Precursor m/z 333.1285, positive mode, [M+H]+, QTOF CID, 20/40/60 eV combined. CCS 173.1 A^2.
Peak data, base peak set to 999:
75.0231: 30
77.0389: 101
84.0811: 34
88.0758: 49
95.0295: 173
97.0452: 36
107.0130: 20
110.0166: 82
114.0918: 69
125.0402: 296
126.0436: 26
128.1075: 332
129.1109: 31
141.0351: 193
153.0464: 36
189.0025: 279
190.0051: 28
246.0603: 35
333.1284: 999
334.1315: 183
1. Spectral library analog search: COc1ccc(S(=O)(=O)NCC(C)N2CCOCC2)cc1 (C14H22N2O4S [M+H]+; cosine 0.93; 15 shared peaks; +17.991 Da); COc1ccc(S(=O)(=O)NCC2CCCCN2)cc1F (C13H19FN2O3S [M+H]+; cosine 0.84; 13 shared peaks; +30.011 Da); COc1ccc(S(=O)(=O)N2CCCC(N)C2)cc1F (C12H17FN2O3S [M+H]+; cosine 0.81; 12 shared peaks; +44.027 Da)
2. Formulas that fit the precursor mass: C14H21FN2O4S (+1.9 ppm), C9H25ClN6OS2 (-2.3 ppm), C12H27Cl2N2O2P (+7.5 ppm); 73 CHNOPSFCl formulas within 10 ppm
3. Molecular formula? C14H21FN2O4S
4. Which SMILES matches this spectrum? COc1ccc(S(=O)(=O)NCC(C)N2CCOCC2)cc1F
